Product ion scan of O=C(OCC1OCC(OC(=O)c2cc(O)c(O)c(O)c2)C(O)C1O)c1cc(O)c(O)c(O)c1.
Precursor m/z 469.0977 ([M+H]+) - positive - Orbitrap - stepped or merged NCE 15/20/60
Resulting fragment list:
79.0176 -> I=7 C5H3O+
125.0232 -> I=5 C6H5O3+
129.0547 -> I=2 C6H9O3+
143.0340 -> I=13 C6H7O4+
153.0182 -> I=100 C7H5O4+
299.0768 -> I=17 C13H15O8+
317.0875 -> I=3 C13H17O9+
469.0984 -> I=4 C20H21O13+
